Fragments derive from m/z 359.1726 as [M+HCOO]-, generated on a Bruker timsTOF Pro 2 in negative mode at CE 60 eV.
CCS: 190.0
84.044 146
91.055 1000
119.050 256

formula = C17H22N4O2
smiles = O=C(NCCn1ccnc1)N1CCOC(Cc2ccccc2)C1
